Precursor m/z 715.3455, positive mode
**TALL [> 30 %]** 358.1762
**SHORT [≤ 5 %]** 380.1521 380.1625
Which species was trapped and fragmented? [2M+H]+. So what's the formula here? C19H23N3O4. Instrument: Bruker timsTOF Pro 2. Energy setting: 20 eV. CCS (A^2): 261.2.
